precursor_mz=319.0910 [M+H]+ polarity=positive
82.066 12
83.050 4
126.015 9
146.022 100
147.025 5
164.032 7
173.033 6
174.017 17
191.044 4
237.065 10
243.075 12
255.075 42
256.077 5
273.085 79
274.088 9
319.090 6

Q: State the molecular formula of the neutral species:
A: C13H13F3N2O4
Q: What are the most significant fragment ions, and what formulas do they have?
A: 273.085 C12H12F3N2O2+, 255.075 C12H10F3N2O+, 243.075 C11H10F3N2O+, 237.065 C12H8F3N2+, 174.017 C7H3F3NO+, 146.022 C6H3F3N+, 126.015 C6H2F2N+, 82.066 C5H8N+
Q: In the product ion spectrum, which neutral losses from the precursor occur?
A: CH2O2 (formic acid (or H2O + CO)) to 273.085
Q: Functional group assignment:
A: carboxylic acid, amide, pyridine, trifluoromethyl
Q: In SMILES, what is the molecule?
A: O=C(NC1(C(=O)O)CCOCC1)c1ccc(C(F)(F)F)cn1
Q: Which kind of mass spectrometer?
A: Bruker timsTOF Pro 2
Q: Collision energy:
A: 20/40/60 eV combined
Q: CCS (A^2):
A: 165.7
